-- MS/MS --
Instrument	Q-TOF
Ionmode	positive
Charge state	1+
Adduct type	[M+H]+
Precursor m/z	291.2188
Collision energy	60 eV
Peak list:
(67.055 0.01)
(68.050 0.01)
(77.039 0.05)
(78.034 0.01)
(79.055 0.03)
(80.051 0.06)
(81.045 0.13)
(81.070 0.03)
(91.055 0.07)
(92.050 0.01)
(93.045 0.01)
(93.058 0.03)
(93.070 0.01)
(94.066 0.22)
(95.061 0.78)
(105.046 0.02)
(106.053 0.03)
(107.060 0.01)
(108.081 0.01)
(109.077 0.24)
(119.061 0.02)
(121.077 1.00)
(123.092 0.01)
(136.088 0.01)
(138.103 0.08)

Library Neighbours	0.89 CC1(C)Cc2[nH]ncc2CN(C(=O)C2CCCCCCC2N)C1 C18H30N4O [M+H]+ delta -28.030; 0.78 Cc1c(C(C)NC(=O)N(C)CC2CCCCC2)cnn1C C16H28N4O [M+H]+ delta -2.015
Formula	C16H26N4O
Groups	amide, primary amine, pyrazole
Name	2-{2H,4H,5H,6H,7H,8H-pyrazolo[4,3-c]azepine-5-carbonyl}cyclooctan-1-amine
Smiles	NC1CCCCCCC1C(=O)N1CCCc2n[nH]cc2C1
